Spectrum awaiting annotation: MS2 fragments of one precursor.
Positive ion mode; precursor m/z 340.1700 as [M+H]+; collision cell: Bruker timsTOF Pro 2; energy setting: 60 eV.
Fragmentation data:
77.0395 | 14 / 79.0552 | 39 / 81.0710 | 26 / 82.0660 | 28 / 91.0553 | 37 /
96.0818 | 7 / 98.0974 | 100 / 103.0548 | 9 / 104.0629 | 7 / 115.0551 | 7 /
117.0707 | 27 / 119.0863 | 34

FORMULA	C16H25N3O3S
NAME	N-[2-(3-methylphenyl)ethyl]-4-(sulfamoylmethyl)piperidine-1-carboxamide
SMILES	Cc1cccc(CCNC(=O)N2CCC(CS(N)(=O)=O)CC2)c1
